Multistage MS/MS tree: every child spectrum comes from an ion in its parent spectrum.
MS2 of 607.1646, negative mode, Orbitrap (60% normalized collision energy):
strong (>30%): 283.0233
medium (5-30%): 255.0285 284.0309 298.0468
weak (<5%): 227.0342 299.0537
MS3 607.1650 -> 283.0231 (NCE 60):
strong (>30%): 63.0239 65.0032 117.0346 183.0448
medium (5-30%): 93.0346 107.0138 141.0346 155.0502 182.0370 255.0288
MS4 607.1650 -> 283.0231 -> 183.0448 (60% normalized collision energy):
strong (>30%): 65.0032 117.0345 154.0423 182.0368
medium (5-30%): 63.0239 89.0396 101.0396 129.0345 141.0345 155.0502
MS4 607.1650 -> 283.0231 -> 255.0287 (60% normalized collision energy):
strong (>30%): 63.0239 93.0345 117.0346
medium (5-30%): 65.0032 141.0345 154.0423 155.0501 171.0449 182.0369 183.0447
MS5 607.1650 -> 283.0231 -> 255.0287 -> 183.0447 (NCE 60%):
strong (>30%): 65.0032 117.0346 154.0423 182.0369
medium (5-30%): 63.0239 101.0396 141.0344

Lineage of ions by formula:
C28H31O15- -(C13H24O9)-> C15H7O6- -(CO)-> C14H7O5-
adduct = [M-H]-
formula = C28H32O15
class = Flavonoids / Flavonoid glycosides
smiles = COc1ccc(-c2oc3cc(OC4OC(C)C(O)C(O)C4O)cc(O)c3c(=O)c2OC2OC(CO)C(O)C(O)C2O)cc1
